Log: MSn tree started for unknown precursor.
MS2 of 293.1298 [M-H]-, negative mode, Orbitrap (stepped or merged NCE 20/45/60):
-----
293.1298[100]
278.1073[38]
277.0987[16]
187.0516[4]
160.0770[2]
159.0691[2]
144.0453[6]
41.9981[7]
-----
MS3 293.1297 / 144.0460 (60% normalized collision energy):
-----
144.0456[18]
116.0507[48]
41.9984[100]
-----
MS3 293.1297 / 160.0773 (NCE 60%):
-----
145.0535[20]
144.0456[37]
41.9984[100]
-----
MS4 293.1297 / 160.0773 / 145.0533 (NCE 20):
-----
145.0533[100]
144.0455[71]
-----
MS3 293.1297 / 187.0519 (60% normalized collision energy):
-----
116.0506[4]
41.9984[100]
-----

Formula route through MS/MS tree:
C18H17N2O2-, minus C9H11NO gives C9H6NO-
C18H17N2O2-, minus C8H7NO gives C10H10NO-, minus CH3 gives C9H7NO-
C18H17N2O2-, minus C8H10 gives C10H7N2O2-
Formula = C18H18N2O2
Smiles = CC1(C)C(=O)Nc2cc(C(=O)NCc3ccccc3)ccc21
